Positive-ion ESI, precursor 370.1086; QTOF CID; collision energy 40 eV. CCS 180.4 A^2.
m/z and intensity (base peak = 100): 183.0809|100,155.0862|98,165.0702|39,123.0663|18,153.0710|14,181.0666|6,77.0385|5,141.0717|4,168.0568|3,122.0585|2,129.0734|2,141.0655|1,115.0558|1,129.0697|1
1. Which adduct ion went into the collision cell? [M+Na]+
2. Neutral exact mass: 347.1191
3. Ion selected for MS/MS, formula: C18H21NNaO4S+
4. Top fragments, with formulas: 183.0809 C13H11O+, 165.0702 C13H9+, 77.0385 C6H5+
5. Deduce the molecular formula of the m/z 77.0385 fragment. C6H5+
6. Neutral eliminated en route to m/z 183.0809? C5H10NNaO3S
7. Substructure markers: 77.0385 = phenyl
8. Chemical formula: C18H21NO4S
9. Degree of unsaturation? 9
10. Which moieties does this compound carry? amide, sulfone, benzene ring
11. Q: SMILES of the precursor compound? CC(C(=O)N(C)C)S(=O)(=O)Cc1ccccc1Oc1ccccc1
12. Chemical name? N,N-dimethyl-2-[(2-phenoxyphenyl)methanesulfonyl]propanamide
